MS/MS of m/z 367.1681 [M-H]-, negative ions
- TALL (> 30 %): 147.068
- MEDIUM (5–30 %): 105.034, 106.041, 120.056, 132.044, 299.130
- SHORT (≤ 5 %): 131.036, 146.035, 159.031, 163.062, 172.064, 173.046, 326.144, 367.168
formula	C19H21FN6O
fragments	326.144 C17H17FN5O-, 173.046 C8H5N4O-, 147.068 C7H7N4-, 120.056 C6H6N3-, 106.041 C5H4N3-
smiles	Cn1cc(-c2n[nH]cc2C(=O)NC2CCCN(c3cccc(F)c3)C2)cn1
instrument	Bruker timsTOF Pro 2
collision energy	40 eV
ccs	197.2
